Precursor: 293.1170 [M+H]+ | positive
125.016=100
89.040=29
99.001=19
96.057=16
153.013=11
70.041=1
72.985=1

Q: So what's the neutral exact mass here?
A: 292.1091
Q: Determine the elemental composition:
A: C14H17ClN4O
Q: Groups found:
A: amide, benzene ring, aryl chloride
Q: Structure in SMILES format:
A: CCn1ncnc1C(C)NC(=O)c1cc(C)cc(Cl)c1
Q: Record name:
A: 3-chloro-N-[1-(1-ethyl-1H-1,2,4-triazol-5-yl)ethyl]-5-methylbenzamide
Q: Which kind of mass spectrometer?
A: Bruker timsTOF Pro 2
Q: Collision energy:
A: 60 eV
Q: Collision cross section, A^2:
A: 172.6
